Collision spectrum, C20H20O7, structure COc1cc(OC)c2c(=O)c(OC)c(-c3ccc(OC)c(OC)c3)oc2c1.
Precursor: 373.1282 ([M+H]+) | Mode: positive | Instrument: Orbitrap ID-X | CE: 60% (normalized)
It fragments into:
241.0857 / 357 | 253.0856 / 424 | 269.0806 / 297 | 281.0808 / 221 | 297.0756 / 254 | 312.0990 / 999 | 343.0808 / 246 | 357.0962 / 436
